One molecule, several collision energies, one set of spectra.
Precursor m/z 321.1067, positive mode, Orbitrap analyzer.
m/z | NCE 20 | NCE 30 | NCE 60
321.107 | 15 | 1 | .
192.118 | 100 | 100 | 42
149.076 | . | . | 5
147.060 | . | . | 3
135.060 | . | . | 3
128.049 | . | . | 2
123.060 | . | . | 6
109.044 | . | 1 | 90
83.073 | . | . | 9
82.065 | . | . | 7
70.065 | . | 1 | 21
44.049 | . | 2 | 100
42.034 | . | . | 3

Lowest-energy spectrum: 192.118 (C12H15FN+) on top. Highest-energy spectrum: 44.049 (C2H6N+) on top.
Question: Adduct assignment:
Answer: [M+H]+
Question: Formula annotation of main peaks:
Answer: 192.118 C12H15FN+, 109.044 C7H6F+, 70.065 C4H8N+, 44.049 C2H6N+
Question: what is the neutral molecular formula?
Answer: C16H17FN2O2S
Question: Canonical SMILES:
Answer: O=C(O)c1csc(CN2CCCC2Cc2ccc(F)cc2)n1
